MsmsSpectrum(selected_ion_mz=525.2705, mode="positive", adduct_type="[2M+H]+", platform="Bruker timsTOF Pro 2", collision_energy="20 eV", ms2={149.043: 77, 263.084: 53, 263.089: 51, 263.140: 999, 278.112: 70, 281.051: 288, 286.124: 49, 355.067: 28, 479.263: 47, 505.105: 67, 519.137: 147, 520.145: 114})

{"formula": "C14H18N2O3", "fragments": "263.140 C14H19N2O3+"}
